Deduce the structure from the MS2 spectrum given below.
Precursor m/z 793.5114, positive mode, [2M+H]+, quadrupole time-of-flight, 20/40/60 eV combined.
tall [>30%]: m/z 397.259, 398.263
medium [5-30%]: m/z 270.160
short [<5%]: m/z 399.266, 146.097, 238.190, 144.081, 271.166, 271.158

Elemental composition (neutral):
C23H32N4O2
Structure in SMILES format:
Cc1cc2ccccc2n1CC(=O)N1CCN(CC(=O)N2CCCCCC2)CC1
